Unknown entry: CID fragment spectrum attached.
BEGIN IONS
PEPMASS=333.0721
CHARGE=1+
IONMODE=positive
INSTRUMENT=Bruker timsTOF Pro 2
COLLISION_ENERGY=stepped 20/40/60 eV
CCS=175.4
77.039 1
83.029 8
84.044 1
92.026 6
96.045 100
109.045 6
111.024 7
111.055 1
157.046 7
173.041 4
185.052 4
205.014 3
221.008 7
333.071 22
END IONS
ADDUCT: [M+H]+
NEUTRAL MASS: 332.0642
PRECURSOR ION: C13H15F2N2O4S+
FRAGMENTS: 221.008 C8H7F2O3S+, 157.046 C8H7F2O+, 109.045 C7H6F+, 96.045 C5H6NO+, 92.026 C6H4O+
FORMULA: C13H14F2N2O4S
RDBE: 7
GROUPS: sulfonamide; benzene ring
SMILES: Cc1cnc(CNS(=O)(=O)c2ccc(OCC(F)F)cc2)o1
